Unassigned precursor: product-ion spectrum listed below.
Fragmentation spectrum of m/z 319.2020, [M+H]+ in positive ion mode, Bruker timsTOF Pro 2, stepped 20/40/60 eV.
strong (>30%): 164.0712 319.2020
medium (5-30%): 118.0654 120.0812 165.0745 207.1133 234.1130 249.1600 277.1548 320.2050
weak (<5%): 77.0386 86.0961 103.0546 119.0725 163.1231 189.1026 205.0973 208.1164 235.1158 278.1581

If [M+H]+ is correct, the neutral compound is 319.2020 - 1.0073 = 318.1947 Da.
Got 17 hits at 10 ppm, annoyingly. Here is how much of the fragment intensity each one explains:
C11H26N8OS -1.0 ppm, 77%
C18H26N2O3 +1.2 ppm, 81%
C13H27ClN6O +3.9 ppm, 59%
Best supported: C18H26N2O3, mass error +1.2 ppm, RDBE 7.
My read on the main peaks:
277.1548 C15H21N2O3+, loss of propene (C3H6)
234.1130 C13H16NO3+, loss of C5H11N
207.1133 C11H15N2O2+, loss of C7H12O
164.0712 C9H10NO2+, loss of C9H17NO
120.0812 C8H10N+, loss of C10H17NO3
The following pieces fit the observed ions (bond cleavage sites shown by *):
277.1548 *N1CCN(c2ccc(C(=O)OC3CCOC3)cc2)CC1
207.1133 *OC(=O)c1ccc(N2CCN(*)CC2)cc1
It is oxolan-3-yl 4-[4-(propan-2-yl)piperazin-1-yl]benzoate, C18H26N2O3; SMILES string CC(C)N1CCN(c2ccc(C(=O)OC3CCOC3)cc2)CC1.
The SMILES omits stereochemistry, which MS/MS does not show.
